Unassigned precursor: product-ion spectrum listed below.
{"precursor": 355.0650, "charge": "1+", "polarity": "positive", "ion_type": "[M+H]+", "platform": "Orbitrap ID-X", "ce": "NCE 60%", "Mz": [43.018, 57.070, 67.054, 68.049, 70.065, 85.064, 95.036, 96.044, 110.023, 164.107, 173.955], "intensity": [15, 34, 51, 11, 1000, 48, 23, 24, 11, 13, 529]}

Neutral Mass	354.0579
Precursor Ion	C15H20BrN2O3+
Fragments	173.955 C5H5BrNO+; 85.064 C5H9O+; 70.065 C4H8N+; 67.054 C5H7+; 57.070 C4H9+
Formula	C15H19BrN2O3
Rdbe	7
Groups	amide; pyridine; pyrrolidine; aryl bromide
Smiles	O=C(C1CCOCC1)N1CCC(Oc2ccncc2Br)C1
